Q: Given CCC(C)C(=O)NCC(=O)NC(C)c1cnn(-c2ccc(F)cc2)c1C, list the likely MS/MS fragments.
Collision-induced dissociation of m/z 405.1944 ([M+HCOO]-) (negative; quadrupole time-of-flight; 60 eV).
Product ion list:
mz = [73.040, 81.046, 100.078, 107.062, 110.042, 114.092, 134.042, 139.088, 140.072, 148.055, 157.098, 160.057, 173.053, 174.053, 175.068, 201.083];
abundance = [723, 69, 34, 58, 117, 57, 37, 182, 146, 25, 1000, 40, 56, 30, 266, 40];
label = ["C2H5N2O-", "C4H5N2-", "C5H10NO-", "C6H7N2-", "", "C6H12NO-", "", "C7H11N2O-", "C7H10NO2-", "", "C7H13N2O2-", "C10H7FN-", "C10H6FN2-", "", "C10H8FN2-", "C12H10FN2-"]
Collision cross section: 196.4
